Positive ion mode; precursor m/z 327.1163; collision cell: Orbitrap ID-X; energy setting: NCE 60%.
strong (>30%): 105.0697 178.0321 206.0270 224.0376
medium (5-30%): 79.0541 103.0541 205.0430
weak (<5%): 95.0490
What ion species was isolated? [M+H]+
Which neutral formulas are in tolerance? C18H18N2O2S (+0.4 ppm), C18H15F5 (-1.1 ppm), C8H16F2N8O2S (+1.6 ppm), C16H20FO4P (+2.1 ppm); 31 CHNOPSFCl formulas within 5 ppm
What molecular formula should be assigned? C18H18N2O2S
Major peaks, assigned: 206.0270 C10H8NO2S+; 205.0430 C10H9N2OS+; 178.0321 C9H8NOS+; 105.0697 C8H9+; 103.0541 C8H7+; 79.0541 C6H7+
Can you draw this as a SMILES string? Cc1sc2ccn(C)c(=O)c2c1C(=O)NC(C)c1ccccc1
What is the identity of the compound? 2,5-DIMETHYL-4-OXO-N-(1-PHENYLETHYL)-4H,5H-THIENO[3,2-C]PYRIDINE-3-CARBOXAMIDE
